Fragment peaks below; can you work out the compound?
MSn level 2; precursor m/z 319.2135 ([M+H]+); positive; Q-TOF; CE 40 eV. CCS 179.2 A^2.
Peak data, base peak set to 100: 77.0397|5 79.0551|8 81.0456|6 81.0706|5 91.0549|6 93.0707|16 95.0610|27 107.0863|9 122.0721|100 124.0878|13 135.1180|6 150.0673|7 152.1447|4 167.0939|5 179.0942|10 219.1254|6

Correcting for [M+H]+, the parent compound comes out at 319.2135 - 1.0073 = 318.2062 Da.
Of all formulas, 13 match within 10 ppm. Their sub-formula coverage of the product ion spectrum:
C10H26N10S -0.1 ppm, 88%
C17H26N4O2 +2.0 ppm, 100%
C10H23FN10O +6.9 ppm, 93%
C12H24F2N8 -9.4 ppm, 88%
C15H25F3N4 +9.7 ppm, 91%
The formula C17H26N4O2 best accounts for the observed fragments, at +2.0 ppm and RDBE 7.
Fragment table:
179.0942 C8H11N4O+, loss of C9H16O
124.0878 C6H10N3+, loss of C11H17NO2
122.0721 C6H8N3+, loss of C11H19NO2
95.0610 C5H7N2+, loss of C12H20N2O2
93.0707 C7H9+, loss of C10H18N4O2
The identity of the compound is CNc1nc(C)cc(C(=O)N2CCCC2C2CCCCC2O)n1, formula C17H26N4O2.
